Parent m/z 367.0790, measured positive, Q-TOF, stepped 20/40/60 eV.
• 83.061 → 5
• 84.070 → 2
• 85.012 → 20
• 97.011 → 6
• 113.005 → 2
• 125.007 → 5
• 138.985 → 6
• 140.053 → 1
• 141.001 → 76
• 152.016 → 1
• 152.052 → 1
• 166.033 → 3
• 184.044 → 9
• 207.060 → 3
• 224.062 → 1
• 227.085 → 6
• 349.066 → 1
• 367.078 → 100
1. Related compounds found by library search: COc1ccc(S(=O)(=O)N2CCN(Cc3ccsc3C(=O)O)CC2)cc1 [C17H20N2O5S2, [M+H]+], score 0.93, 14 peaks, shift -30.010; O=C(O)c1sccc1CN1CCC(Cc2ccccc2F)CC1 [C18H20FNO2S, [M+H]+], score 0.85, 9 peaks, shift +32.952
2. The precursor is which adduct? [M+H]+
3. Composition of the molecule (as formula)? C16H18N2O4S2
4. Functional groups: carboxylic acid; tertiary amine; sulfonamide; benzene ring; piperazine; thiophene
5. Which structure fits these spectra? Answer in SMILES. O=C(O)c1sccc1CN1CCN(S(=O)(=O)c2ccccc2)CC1
6. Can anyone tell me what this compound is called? 3-{[4-(benzenesulfonyl)piperazin-1-yl]methyl}thiophene-2-carboxylic acid
